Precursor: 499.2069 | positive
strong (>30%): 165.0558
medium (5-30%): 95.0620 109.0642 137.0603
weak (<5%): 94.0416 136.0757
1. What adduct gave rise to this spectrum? [2M+H]+
2. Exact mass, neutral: 249.1001
3. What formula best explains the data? C13H15NO4
4. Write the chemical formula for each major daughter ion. 165.0558 C9H9O3+; 137.0603 C8H9O2+; 136.0757 C8H10NO+; 109.0642 C7H9O+; 94.0416 C6H6O+
5. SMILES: COc1ccc(C(NC(=O)C2CC2)C(=O)O)cc1
6. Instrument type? Bruker timsTOF Pro 2
7. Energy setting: 60 eV
8. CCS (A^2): 219.4
